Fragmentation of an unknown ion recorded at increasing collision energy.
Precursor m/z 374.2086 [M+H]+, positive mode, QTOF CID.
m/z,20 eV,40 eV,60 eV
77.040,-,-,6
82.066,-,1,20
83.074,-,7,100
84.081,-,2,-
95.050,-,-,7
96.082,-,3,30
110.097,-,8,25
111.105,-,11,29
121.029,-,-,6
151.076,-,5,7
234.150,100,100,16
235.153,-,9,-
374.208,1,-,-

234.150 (C14H20NO2+) rules the low-energy spectrum, and 83.074 (C5H9N+) rules the high-energy one.
Fragments: 234.150 C14H20NO2+, 111.105 C7H13N+, 110.097 C7H12N+, 96.082 C6H10N+, 83.074 C5H9N+, 82.066 C5H8N+
Formula: C20H27N3O4
Smiles: c1ccc(OC)c(OCCN2CCCCC2c2nnc(C3CCCO3)o2)c1
